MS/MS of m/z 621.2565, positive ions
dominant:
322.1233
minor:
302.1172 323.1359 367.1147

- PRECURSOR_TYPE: [2M+Na]+
- From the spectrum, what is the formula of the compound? C15H19F2NO3
- Rings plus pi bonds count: 6
- MS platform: Bruker timsTOF Pro 2
- Collision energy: 20/40/60 eV combined
- CCS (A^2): 246.3
